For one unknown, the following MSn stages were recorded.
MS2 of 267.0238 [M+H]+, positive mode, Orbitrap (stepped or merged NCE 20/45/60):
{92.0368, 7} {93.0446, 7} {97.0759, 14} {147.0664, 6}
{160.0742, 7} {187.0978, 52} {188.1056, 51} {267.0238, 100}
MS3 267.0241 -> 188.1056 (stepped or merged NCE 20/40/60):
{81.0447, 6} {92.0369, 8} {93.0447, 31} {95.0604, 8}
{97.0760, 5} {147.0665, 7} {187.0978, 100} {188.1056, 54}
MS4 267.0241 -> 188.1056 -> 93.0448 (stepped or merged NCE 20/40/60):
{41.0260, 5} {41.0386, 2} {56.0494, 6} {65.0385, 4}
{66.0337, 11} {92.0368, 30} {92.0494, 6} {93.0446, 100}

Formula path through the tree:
C10H12BrN4+ -(Br)-> C10H12N4+ -(C5H7N2)-> C5H5N2+
Question: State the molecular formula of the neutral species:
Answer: C10H11BrN4
Question: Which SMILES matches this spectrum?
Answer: Brc1c[nH]c(-c2nnc3n2CCCC3)c1
